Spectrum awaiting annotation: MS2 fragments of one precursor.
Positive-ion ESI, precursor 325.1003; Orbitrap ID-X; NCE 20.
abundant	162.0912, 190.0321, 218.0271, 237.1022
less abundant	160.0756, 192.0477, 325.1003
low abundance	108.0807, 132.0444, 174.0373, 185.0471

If [M+H]+ is correct, the neutral compound is 325.1003 - 1.0073 = 324.0930 Da.
Mass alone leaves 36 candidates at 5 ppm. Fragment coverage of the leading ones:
C8H14F2N8O2S +0.5 ppm, 100%
C18H16N2O2S -0.7 ppm, 100%
C9H18FN6O2PS -1.0 ppm, 100%
C15H17FN2O3S -4.2 ppm, 78%
C13H11F3N6O -5.0 ppm, 80%
Tied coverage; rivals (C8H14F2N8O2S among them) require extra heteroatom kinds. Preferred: C18H16N2O2S, -0.7 ppm, RDBE 12.
Formulas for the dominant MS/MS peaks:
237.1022 C15H13N2O+, loss of C3H4OS
218.0271 C11H8NO2S+, loss of C7H9N
192.0477 C10H10NOS+, loss of C8H7NO
190.0321 C10H8NOS+, loss of C8H9NO
162.0912 C10H12NO+, loss of C8H5NOS
Substructure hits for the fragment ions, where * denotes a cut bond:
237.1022 *N(c1ccc(C)cc1)C1(*)C(=O)Nc2ccccc21
218.0271 *C(=O)CCSC1(*)C(=O)Nc2ccccc21
190.0321 *CCSC1(*)C(=O)Nc2ccccc21
162.0912 *CCC(=O)N(*)c1ccc(C)cc1
With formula C18H16N2O2S, the structure that explains the spectrum is Cc1ccc(N2C(=O)CCSC23C(=O)Nc2ccccc23)cc1.
